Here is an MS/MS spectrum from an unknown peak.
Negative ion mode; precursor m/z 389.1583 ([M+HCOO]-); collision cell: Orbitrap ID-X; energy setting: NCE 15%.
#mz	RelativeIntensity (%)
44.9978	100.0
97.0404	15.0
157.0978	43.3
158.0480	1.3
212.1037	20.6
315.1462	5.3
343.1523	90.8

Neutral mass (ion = [M+HCOO]-): 389.1583 - 44.9982 = 344.1601 Da.
Within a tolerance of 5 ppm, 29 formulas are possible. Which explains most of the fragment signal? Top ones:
C16H20N6O3 +1.2 ppm, 100%
C14H22F2N6S +1.8 ppm, 100%
C13H21FN6O4 -2.1 ppm, 100%
C11H21ClN10O +3.7 ppm, 100%
Equal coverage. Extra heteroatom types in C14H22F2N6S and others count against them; C16H20N6O3 stands (+1.2 ppm, RDBE 10).
Assigned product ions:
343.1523 C16H19N6O3-, loss of formic acid from the adduct (CH2O2)
157.0978 C7H13N2O2-, loss of C10H8N4O3
Structural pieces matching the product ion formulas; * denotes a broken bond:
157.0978 *N1CCN(C(=O)COC)CC1
The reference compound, COCC(=O)N1CCN(C(=O)Cn2nnnc2-c2ccccc2)CC1, has the formula C16H20N6O3.
